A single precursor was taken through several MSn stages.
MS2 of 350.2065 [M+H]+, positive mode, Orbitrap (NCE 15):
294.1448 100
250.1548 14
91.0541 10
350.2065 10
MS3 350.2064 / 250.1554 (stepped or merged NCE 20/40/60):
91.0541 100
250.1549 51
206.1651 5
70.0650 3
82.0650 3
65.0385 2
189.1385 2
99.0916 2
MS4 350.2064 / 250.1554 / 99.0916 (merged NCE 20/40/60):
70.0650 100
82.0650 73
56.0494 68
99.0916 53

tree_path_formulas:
C18H28N3O4+, minus C5H8O2 gives C13H20N3O2+, minus C8H9NO2 gives C5H11N2+
FORMULA: C18H27N3O4
SMILES: CC(C)(C)OC(=O)N1CCC(NC(=O)OCc2ccccc2)C(N)C1
